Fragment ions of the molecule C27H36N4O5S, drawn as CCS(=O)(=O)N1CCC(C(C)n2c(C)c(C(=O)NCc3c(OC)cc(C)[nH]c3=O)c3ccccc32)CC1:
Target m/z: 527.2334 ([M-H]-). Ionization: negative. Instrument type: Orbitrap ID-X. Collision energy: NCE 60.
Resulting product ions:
173.0718(1.00) <C10H9N2O->
130.0659(0.42) <C9H8N->
93.0012(0.17) <C2H5O2S->
138.0559(0.12) <C7H8NO2->
63.9619(0.12) <O2S->
41.9981(0.12) <CNO->
123.0322(0.06)
